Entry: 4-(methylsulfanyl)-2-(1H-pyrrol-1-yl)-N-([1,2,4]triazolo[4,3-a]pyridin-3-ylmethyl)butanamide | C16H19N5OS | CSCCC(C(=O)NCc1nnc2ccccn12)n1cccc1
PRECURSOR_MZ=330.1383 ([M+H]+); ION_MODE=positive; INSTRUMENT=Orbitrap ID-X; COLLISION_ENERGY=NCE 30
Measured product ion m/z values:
mass	Int.	assignment
132.0555	100	C7H6N3+
106.0650	63	C7H8N+
149.0821	59	C7H9N4+
330.1386	17	C16H20N5OS+
120.0555	12	C6H6N3+
154.0684	11	C8H12NS+
61.0105	5	C2H5S+
237.1134	4
100.0756	3
